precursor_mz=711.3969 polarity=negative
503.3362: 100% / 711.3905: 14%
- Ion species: [M+HCOO]-
- Anyone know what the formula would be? C36H58O11
- Where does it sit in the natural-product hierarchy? Terpenoids; Triterpenoids
- Annotation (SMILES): CC1(C)CCC2(C(=O)OC3OC(CO)C(O)C(O)C3O)CCC3(C)C(=CCC4C5(C)CC(O)C(O)C(C)(CO)C5C(O)CC43C)C2C1
- Best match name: chebuloside II
- Family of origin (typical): Combretaceae
- Which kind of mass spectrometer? Orbitrap ID-X, MSn scans merged into one pseudo-MS2
- Collision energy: merged NCE 20/30/40/45/60
